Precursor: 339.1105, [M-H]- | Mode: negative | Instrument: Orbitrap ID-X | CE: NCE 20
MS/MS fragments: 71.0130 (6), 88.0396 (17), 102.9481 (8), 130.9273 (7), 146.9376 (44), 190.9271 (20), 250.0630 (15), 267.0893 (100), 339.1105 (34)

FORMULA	C16H21ClN2O4
GROUPS	carboxylic acid; amide; benzene ring; aryl chloride
SMILES	CC(C)CC(NC(=O)c1ccc(Cl)cc1)C(=O)NCCC(=O)O
